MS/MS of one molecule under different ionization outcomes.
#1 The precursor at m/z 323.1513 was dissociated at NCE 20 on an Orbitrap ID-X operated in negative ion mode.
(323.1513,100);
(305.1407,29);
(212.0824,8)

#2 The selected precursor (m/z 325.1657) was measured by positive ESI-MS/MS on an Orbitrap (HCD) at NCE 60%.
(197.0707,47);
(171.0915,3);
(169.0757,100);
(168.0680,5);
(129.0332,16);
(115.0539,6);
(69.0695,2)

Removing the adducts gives 324.1586 from 323.1513 as [M-H]-, 324.1584 from 325.1657 as [M+H]+.
Formula	C18H20N4O2
Fragments	from the [M+H]+ precursor, 197.0707 C12H9N2O+; 169.0757 C11H9N2+; 168.0680 C11H8N2+; 129.0332 C9H5O+
Smiles	Cc1ccc(-c2ccc(C(=O)NC3CCC(C(N)=O)C3)cc2)nn1
